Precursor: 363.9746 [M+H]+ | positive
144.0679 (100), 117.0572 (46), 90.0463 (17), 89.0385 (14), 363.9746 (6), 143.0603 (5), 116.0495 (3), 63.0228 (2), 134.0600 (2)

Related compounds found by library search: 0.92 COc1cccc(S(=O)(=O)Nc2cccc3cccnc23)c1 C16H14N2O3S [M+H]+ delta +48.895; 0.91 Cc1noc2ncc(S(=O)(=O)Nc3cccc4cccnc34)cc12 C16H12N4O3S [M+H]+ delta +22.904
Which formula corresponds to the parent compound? C14H10BrN3O2S
Identify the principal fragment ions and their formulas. 144.0679 C9H8N2+, 143.0603 C9H7N2+
Predicted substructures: aniline nitrogen; sulfonamide; benzene ring; pyridine; aryl bromide
What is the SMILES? O=S(=O)(Nc1cccc2cccnc12)c1cncc(Br)c1
Instrument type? Orbitrap ID-X, MSn scans merged into one pseudo-MS2
CE: merged NCE 20/30/40/60
